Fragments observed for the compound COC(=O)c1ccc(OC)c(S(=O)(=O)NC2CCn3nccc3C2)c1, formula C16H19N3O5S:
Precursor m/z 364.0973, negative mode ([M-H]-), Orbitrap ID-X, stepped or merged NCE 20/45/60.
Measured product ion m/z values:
364.0956(100) (C16H18N3O5S-)
244.0269(29) (C9H10NO5S-)
212.0010(37) (C8H6NO4S-)
165.0421(15)
134.0715(15) (C7H8N3-)
81.0451(51) (C4H5N2-)
77.9648(17) (NO2S-)
63.9618(13) (O2S-)
